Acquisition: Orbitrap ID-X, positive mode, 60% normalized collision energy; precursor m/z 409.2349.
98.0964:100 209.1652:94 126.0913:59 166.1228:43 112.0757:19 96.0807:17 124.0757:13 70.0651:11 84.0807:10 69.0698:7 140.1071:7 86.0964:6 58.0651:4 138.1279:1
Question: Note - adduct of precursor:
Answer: [M+H]+
Question: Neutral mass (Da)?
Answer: 408.2274
Question: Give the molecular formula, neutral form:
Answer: C22H28N6O2
Question: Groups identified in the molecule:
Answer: amide, tertiary amine, benzene ring, piperidine, pyrimidine
Question: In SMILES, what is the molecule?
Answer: Cn1c(=O)c2ccccc2n2c(CN3CCC(C(=O)N4CCCCC4)CC3)nnc12
